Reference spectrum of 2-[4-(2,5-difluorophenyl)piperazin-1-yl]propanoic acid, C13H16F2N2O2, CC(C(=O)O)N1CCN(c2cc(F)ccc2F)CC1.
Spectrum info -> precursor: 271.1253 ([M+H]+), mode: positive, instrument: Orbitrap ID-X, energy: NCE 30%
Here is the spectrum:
peak_mz = 225.1199 271.1254 84.0807 156.0619 168.0621 196.0808 116.0705 70.0650 198.0963
I(rel) = 999 158 84 82 69 41 40 24 21
